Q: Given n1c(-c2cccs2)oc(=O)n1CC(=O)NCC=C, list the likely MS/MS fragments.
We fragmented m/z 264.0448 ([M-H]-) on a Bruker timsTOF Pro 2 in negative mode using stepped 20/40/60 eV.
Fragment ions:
107.9917:100 264.0451:85[C11H10N3O3S-] 126.0026:62 74.0040:46 111.0568:45 82.9965:33[C4H3S-] 97.0046:33[C3HN2O2-] 138.0433:28 139.0513:19 138.0015:12 80.9805:11[C4HS-] 221.0394:4
CCS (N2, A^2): 160.4
